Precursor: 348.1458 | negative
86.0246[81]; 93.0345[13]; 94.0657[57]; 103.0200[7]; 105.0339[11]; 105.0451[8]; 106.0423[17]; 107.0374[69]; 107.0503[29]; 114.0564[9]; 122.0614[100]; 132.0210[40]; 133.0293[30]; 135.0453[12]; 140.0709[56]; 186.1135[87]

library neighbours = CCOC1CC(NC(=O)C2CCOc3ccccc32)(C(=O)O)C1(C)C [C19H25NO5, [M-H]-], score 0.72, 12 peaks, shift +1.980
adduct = [M-H]-
formula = C18H23NO6
fragments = 186.1135 C9H16NO3-; 140.0709 C7H10NO2-; 133.0293 C8H5O2-; 132.0210 C8H4O2-; 122.0614 C7H8NO-; 107.0374 C6H5NO-; 94.0657 C6H8N-; 86.0246 C3H4NO2-
smiles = CCOC1CC(NC(=O)Cc2ccc3c(c2)OCO3)(C(=O)O)C1(C)C
instrument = Bruker timsTOF Pro 2
collision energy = 60 eV
ccs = 190.1
